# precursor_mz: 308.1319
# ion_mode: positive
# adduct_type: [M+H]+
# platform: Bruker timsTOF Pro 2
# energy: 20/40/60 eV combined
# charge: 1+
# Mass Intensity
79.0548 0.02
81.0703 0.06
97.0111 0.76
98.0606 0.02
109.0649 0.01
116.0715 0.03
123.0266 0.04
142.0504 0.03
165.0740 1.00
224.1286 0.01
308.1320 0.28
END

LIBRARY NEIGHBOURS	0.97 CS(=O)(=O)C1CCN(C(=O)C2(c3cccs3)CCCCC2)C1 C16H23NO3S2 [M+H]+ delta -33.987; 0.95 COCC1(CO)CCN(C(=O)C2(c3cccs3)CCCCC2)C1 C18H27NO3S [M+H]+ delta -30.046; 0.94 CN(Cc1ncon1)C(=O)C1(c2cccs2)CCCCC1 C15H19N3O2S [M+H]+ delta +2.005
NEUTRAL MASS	307.1242
CANDIDATE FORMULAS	C16H21NO3S (+1.3 ppm), C8H17F4N5O3 (-6.9 ppm), C7H20F2N5O4P (+8.2 ppm), C16H18FNO4 (+8.6 ppm); 32 CHNOPSFCl formulas within 10 ppm
FORMULA	C16H21NO3S
PRECURSOR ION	C16H22NO3S+
SMILES	O=C(O)C1CCN(C(=O)C2(c3cccs3)CCCCC2)C1
